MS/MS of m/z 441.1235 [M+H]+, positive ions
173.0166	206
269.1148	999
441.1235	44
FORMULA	C21H18ClFN6O2
PRECURSOR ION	C21H19ClFN6O2+
NAME	Ravoxertinib
SMILES	Cn1nccc1Nc1nccc(-c2ccn(C(CO)c3ccc(Cl)c(F)c3)c(=O)c2)n1
INSTRUMENT	Orbitrap ID-X
COLLISION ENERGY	NCE 20%
